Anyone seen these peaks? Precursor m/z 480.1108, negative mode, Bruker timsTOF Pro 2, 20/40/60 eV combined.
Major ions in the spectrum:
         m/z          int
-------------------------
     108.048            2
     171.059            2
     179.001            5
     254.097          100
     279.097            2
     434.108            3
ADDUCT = [M+HCOO]-
NEUTRAL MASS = 435.1132
CANDIDATE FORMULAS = C19H22ClN5O3S (-1.4 ppm), C13H21ClF3N5O6 (-1.5 ppm), C20H14F5N5O (+1.7 ppm), C28H21NS2 (+2.4 ppm); 236 CHNOPSFCl formulas within 10 ppm
FORMULA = C19H22ClN5O3S
SMILES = O=C(CN1CCN(C(=O)CSc2nnc(-c3ccccc3Cl)o2)CC1)NC1CC1
